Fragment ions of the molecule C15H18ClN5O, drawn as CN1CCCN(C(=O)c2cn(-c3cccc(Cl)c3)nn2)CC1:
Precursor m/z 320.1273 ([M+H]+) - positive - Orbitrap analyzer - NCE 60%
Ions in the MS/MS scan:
strong (>30%): 180.0211
medium (5-30%): 58.0648 70.0284 70.0648 84.0804 98.0835 113.0706 113.1070 117.0570 138.0103 145.0520 178.0055
